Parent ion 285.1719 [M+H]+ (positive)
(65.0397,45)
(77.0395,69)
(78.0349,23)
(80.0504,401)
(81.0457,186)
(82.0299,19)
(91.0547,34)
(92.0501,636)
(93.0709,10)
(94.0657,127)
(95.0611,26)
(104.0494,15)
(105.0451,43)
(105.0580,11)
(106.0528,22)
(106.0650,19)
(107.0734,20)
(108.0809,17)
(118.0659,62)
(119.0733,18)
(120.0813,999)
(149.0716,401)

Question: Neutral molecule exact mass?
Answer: 284.1637
Question: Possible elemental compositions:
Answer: C14H25N2O2P (-2.6 ppm), C16H20N4O (+3.2 ppm), C10H22F2N4O3 (-4.8 ppm), C11H26FN2O3P (-6.6 ppm), C13H26F2O2S (+8.7 ppm); 16 CHNOPSFCl formulas within 10 ppm
Question: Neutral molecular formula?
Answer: C16H20N4O
Question: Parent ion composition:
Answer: C16H21N4O+
Question: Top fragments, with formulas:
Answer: 149.0716 C8H9N2O+; 120.0813 C8H10N+; 92.0501 C6H6N+; 81.0457 C4H5N2+; 80.0504 C5H6N+
Question: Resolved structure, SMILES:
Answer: Cc1cccnc1CCNC(=O)c1cc(C2CC2)n(C)n1
Question: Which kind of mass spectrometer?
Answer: Bruker timsTOF Pro 2
Question: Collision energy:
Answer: 60 eV
Question: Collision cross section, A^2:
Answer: 174.2
